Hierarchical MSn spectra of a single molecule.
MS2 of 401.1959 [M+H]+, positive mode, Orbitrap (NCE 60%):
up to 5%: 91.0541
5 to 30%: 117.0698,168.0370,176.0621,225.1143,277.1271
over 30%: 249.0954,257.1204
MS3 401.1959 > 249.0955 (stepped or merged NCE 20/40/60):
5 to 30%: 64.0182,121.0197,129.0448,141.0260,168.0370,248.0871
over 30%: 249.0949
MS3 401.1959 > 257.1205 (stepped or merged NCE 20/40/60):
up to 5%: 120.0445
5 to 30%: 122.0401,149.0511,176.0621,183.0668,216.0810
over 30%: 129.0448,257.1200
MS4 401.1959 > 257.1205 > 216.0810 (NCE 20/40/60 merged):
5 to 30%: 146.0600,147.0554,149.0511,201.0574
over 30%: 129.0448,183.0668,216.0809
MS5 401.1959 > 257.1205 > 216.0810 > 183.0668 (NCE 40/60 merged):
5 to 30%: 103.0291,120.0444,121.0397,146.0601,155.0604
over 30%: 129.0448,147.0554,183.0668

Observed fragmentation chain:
C22H24F3N4+ -(C10H13F)-> C12H11F2N4+
C22H24F3N4+ -(C8H10F2)-> C14H14FN4+ -(C3H5)-> C11H9FN4+ -(CH2F)-> C10H7N4+
Question: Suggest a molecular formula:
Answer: C22H23F3N4
Question: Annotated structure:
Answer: FC(F)(F)c1c(N2CCC(c3ccccc3)CC2)ccn2c(CC3CC3)nnc12
